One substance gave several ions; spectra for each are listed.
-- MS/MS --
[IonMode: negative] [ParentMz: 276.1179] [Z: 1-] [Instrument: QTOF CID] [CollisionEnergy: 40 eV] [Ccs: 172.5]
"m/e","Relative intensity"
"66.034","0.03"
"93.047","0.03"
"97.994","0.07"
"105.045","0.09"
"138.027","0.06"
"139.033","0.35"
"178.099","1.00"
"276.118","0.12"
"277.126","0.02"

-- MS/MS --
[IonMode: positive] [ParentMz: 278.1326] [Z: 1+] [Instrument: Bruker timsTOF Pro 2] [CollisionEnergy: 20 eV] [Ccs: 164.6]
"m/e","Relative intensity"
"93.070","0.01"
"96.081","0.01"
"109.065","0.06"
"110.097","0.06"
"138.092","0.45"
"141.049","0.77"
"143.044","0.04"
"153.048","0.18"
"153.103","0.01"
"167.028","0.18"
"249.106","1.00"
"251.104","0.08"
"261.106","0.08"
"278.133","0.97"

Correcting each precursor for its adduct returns 277.1252 from 276.1179 as [M-H]-, 277.1253 from 278.1326 as [M+H]+.
- Neutral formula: C14H19N3OS
- MS2 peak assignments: from the [M+H]+ precursor, 249.106 C13H17N2OS+, 167.028 C7H7N2OS+, 153.048 C7H9N2S+, 141.049 C6H9N2S+, 138.092 C8H12NO+
- Translate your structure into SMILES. c1(NC(=O)C2CC23CCNCC3)nc(C2CC2)cs1
